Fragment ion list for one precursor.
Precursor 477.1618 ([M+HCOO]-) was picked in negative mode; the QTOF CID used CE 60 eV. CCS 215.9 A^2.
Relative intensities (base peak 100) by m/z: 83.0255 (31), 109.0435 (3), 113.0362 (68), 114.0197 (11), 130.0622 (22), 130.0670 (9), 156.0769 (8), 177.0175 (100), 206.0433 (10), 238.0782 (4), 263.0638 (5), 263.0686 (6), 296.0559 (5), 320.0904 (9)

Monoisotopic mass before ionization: 432.1631
Annotate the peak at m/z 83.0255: C3H3N2O-
Composition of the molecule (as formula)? C21H25FN4O3S
Groups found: amide, tertiary amine, benzene ring, piperazine, thiophene, aryl fluoride
Assigned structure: CC(=O)NCC(=O)NCC(=O)N1CCN(Cc2ccc(-c3ccccc3F)s2)CC1
